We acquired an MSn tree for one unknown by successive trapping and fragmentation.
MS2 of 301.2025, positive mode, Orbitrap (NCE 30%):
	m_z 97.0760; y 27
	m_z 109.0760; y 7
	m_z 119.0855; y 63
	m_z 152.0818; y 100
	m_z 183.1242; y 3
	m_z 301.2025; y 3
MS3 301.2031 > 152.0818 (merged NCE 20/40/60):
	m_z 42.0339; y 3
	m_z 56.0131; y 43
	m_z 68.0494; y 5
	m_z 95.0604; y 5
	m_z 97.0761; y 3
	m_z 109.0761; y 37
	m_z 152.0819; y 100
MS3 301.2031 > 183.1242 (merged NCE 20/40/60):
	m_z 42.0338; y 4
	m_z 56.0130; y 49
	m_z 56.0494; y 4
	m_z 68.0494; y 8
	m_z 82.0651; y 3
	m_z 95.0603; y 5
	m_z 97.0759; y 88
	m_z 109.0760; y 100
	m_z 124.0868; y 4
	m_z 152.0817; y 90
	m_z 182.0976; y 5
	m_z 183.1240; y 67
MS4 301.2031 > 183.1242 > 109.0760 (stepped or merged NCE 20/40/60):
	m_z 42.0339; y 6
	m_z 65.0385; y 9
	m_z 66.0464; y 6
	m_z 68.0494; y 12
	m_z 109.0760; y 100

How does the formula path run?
C17H25N4O+ -(C10H15N)-> C7H10N3O+
C17H25N4O+ -(C9H10)-> C8H15N4O+ -(C2H6N2O)-> C6H9N2+
1. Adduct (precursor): [M+H]+
2. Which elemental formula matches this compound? C17H24N4O
3. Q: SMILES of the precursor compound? Cc1ccc(C(C)N(C)C(=O)NCc2cc(C)nn2C)cc1
